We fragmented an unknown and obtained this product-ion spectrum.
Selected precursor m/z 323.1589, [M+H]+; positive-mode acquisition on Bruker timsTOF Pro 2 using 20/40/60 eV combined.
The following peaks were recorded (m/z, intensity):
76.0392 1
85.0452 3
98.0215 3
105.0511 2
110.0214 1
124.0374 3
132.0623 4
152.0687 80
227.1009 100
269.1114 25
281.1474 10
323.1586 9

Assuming [M+H]+, subtracting the adduct gives 323.1589 - 1.0073 = 322.1516 Da for the neutral.
Of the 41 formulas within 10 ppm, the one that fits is C14H21F3N2O3 (+3.7 ppm, RDBE 4).
Going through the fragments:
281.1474 C12H20F3N2O2+, loss of ketene (C2H2O)
269.1114 C10H16F3N2O3+, loss of C4H6
227.1009 C8H14F3N2O2+, loss of C6H8O
152.0687 C6H9F3N+, loss of C8H13NO3
132.0623 C6H8F2N+, loss of C8H14FNO3
These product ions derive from CC(=O)N1CC(NC(=O)COCC2CC2)CCC1C(F)(F)F, molecular formula C14H21F3N2O3.
